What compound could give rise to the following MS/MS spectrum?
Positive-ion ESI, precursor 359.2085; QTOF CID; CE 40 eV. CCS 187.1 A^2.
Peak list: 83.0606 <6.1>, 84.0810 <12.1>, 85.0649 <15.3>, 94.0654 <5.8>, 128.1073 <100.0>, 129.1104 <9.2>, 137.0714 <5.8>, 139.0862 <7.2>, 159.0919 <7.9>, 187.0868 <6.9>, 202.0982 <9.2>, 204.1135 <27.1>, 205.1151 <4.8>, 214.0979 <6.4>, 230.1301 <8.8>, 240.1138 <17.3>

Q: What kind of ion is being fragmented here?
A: [M+H]+
Q: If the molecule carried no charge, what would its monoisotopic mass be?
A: 358.2005
Q: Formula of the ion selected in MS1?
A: C19H27N4O3+
Q: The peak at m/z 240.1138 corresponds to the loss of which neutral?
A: C5H13NO2
Q: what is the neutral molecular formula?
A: C19H26N4O3
Q: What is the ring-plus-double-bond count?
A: 9
Q: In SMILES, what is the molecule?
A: Cc1c(NC(=O)C(C)NCC2CCCO2)c(=O)n(-c2ccccc2)n1C
